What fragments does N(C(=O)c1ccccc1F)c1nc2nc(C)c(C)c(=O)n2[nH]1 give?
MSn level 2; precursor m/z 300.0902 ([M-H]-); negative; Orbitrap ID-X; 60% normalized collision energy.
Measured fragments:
strong (>30%): 185.046 200.057 204.052 280.083
medium (5-30%): 41.014 41.998 66.009 108.056 133.051 136.051 160.051 170.035 210.066 226.036 238.072 252.088
